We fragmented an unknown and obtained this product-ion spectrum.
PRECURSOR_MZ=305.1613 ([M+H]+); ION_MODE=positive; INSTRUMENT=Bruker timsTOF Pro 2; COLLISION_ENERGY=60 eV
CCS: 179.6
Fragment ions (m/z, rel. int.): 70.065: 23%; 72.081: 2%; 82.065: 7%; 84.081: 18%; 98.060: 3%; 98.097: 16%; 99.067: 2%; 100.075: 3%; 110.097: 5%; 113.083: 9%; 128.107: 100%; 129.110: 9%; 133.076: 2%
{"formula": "C15H20N4O3", "rdbe": "8", "smiles": "CC1CN(C(C)C(=O)Nc2ccc3[nH]c(=O)[nH]c3c2)CCO1"}
